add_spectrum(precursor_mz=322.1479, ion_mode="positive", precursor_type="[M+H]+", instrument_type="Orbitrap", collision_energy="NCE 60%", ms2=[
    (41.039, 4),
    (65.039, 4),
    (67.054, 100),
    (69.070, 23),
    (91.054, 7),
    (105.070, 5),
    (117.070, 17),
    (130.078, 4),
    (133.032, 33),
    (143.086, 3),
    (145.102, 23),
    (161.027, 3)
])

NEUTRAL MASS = 321.1399
PRECURSOR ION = C17H24NO3S+
FRAGMENTS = 145.102 C11H13+; 133.032 C5H9O2S+; 117.070 C9H9+; 69.070 C5H9+; 67.054 C5H7+
DIAGNOSTIC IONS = 91.054 = benzyl/tropylium
FORMULA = C17H23NO3S
RDBE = 7
GROUPS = amide, sulfone, benzene ring
SMILES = C1CN(C(=O)C2CCS(=O)(=O)CC2)C(C)(C)c2ccccc21
